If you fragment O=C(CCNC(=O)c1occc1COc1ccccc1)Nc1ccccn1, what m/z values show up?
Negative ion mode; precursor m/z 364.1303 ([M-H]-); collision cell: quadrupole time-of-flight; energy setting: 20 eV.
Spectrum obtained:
-----
93.035/100 C6H5O-
93.046/16 C5H5N2-
94.029/2 C5H4NO-
122.025/6 C6H4NO2-
132.045/9 C8H6NO-
135.057/4 C7H7N2O-
147.056/96 C8H7N2O-
176.035/99 C9H6NO3-
190.063/7 C9H8N3O2-
216.066/23 C12H10NO3-
270.089/23 C14H12N3O3-
364.131/52 C20H18N3O4-
-----
